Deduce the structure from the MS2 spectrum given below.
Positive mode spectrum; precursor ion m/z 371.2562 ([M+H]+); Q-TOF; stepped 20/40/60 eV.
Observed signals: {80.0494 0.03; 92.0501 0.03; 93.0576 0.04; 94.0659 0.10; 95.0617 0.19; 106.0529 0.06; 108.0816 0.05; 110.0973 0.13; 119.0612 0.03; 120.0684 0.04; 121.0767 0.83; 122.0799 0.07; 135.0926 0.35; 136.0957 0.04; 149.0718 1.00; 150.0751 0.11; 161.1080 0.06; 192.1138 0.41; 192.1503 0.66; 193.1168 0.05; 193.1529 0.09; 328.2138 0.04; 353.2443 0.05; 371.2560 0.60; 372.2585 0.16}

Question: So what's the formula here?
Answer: C20H30N6O
Question: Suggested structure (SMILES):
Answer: c1nc(C(=O)N(C)CC2CCCN(C)C2c2cnn(C)c2)ccc1N(C)C
